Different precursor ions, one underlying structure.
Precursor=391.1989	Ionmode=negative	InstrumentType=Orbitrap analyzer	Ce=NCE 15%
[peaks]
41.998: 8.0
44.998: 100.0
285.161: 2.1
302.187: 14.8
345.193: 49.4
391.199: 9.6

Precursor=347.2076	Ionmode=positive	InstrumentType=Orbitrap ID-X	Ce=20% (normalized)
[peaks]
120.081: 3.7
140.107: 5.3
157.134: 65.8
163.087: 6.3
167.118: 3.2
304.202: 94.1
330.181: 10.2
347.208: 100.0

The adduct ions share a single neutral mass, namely 346.2007 from 391.1989 as [M+HCOO]-; 346.2003 from 347.2076 as [M+H]+.
Formula	C18H26N4O3
Fragments	from the [M+HCOO]- precursor, 345.193 C18H25N4O3-, 302.187 C17H24N3O2-, 41.998 CNO-
Smiles	NC(=O)NC(Cc1ccccc1)C(=O)NCC1CN2CCCC2CO1
